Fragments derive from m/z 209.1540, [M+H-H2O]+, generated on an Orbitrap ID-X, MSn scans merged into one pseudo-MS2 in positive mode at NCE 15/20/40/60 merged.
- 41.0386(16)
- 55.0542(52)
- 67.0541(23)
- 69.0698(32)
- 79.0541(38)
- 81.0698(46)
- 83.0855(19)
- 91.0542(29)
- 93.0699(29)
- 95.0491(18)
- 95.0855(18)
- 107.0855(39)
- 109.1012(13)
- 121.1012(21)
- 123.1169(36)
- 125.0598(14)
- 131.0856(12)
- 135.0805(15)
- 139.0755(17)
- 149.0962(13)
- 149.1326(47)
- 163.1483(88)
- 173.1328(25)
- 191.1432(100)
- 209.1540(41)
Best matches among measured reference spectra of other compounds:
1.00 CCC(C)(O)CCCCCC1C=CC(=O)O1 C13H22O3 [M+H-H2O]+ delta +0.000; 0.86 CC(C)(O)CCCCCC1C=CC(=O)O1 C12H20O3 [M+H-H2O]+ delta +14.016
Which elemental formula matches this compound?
C13H22O3
Peak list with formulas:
191.1432 C13H19O+; 163.1483 C12H19+; 55.0542 C4H7+
What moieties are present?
lactone; alcohol
What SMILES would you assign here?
CC(O)C(C)CCCCCC1C=CC(=O)O1
Best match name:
(2S)-2-[(6S)-7-hydroxy-6-methyloctyl]-2H-furan-5-one
Predominant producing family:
Streptomycetaceae
